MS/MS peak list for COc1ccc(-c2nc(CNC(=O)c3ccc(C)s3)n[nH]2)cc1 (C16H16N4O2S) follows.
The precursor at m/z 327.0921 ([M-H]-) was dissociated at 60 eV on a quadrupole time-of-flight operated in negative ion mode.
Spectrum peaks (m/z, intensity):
strong (>30%): 118.0302
medium (5-30%): 97.0112 [C5H5S-] 131.0358
weak (<5%): 159.0416
Ion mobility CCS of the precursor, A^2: 187.9
